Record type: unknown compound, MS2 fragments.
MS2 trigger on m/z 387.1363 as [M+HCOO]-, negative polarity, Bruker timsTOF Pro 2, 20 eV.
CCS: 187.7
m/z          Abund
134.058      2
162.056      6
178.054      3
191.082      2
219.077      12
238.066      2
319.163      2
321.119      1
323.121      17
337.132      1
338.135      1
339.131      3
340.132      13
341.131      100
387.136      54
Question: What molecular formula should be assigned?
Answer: C19H19FN2O3
Question: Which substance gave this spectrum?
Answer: 3-[2-(4-fluorophenyl)-4-hydroxypyrrolidine-1-carbonyl]-N-methylbenzamide
Question: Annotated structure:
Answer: CNC(=O)c1cccc(C(=O)N2CC(O)CC2c2ccc(F)cc2)c1
